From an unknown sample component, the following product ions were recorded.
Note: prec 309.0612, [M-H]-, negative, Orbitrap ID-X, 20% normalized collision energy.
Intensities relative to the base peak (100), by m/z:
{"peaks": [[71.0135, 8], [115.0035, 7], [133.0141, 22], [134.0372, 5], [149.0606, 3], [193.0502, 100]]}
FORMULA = C14H14O8
GROUPS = carboxylic acid, ester, phenol, methoxy, benzene ring
SMILES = c1c(C=CC(=O)OC(CC(=O)O)C(=O)O)ccc(O)c1OC
NAME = feruloyl malate
